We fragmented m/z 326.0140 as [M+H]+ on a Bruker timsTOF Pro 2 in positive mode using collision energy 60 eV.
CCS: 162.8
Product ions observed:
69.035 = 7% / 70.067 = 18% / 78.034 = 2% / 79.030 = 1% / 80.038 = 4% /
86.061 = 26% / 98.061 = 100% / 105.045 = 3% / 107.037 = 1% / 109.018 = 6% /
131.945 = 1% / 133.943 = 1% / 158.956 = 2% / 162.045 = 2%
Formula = C12H12BrN3O3
Smiles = N1(CCc2nc(-c3ccc(Br)o3)no2)CCCC1=O
